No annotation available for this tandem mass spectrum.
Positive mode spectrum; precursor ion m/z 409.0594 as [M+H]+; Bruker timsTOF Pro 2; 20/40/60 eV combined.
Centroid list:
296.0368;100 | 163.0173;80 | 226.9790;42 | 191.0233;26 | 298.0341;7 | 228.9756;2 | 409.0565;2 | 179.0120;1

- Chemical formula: C14H12F4N4O4S
- Structure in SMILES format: NC(=O)c1noc(C2CCCN2S(=O)(=O)c2ccc(F)c(C(F)(F)F)c2)n1
